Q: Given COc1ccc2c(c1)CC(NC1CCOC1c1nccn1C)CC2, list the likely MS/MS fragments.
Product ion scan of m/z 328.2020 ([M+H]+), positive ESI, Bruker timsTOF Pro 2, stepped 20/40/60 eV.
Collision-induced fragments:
[[91.055,9] [95.061,10] [113.072,9] [119.050,3] [121.067,10] [123.093,10] [129.070,4] [131.050,6] [146.074,15] [150.103,9] [151.088,15] [159.081,5] [161.097,70] [168.114,4] [216.140,16] [246.150,6] [298.192,4] [310.193,18] [328.203,100]]
Collision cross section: 174.8
